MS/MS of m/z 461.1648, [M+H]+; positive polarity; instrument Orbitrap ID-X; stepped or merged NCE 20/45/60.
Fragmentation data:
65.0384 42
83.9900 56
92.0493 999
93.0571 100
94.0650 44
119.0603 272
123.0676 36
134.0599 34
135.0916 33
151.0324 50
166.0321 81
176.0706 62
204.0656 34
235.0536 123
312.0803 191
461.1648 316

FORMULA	C25H24N4O3S
NAME	2-[1-(4-methoxyphenyl)-5-oxo-3-(4-pyridinylmethyl)-2-thioxo-4-imidazolidinyl]-N-(3-methylphenyl)acetamide
SMILES	O=C(CC1C(=O)N(c2ccc(OC)cc2)C(=S)N1Cc1ccncc1)Nc1cccc(C)c1
